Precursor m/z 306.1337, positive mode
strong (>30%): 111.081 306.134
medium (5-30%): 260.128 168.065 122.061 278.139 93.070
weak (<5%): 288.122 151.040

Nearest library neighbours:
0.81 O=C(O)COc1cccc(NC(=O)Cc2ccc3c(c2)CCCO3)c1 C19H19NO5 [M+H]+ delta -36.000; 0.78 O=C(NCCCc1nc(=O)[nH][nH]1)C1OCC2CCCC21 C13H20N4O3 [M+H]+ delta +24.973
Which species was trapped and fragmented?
[M+H]+
MolecularFormula:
C16H19NO5
Major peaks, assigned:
260.128 C15H18NO3+, 168.065 C8H10NO3+, 111.081 C7H11O+
Assigned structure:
O=C(O)C1c2ccoc2CCN1C(=O)C1OCC2CCCC21
Instrument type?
Bruker timsTOF Pro 2
CE:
20 eV
CCS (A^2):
164.5
